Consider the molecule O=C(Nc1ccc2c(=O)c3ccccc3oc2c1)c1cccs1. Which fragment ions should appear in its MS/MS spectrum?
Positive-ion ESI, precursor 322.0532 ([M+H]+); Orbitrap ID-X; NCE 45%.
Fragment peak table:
#	mass	Int.
1	91.054	30
2	110.990	100
3	213.055	92
